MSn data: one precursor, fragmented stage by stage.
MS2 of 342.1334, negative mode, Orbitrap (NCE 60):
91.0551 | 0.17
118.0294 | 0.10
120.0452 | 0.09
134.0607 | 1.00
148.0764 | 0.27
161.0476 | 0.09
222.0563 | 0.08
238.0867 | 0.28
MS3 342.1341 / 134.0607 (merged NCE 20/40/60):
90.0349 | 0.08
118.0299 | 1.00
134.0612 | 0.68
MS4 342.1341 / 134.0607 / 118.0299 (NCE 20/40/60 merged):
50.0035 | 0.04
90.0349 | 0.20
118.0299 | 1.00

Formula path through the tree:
C19H20NO5-, minus C11H12O4 gives C8H8NO-, minus CH4 gives C7H4NO-
Adduct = [M-H]-
Formula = C19H21NO5
Smiles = COc1ccc(C(CO)N(C)C(=O)c2cc(C(=O)O)ccc2C)cc1
